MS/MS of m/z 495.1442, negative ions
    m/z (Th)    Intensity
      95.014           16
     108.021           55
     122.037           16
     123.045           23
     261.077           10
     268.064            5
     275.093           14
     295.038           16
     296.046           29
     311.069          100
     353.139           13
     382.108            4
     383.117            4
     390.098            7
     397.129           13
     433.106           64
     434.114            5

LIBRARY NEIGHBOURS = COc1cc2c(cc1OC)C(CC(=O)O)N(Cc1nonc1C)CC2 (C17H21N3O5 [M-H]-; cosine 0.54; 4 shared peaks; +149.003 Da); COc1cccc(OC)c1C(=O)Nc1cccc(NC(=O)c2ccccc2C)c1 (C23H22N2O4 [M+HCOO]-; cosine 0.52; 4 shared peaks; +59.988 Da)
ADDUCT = [M+HCOO]-
FORMULA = C24H23ClN4O3
SMILES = COc1cc(OC)cc(C(=O)Nc2ccc(Cl)c(-c3nc4ccc(N(C)C)cc4[nH]3)c2)c1
NAME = HhAntag
INSTRUMENT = Orbitrap ID-X
COLLISION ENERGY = NCE 60
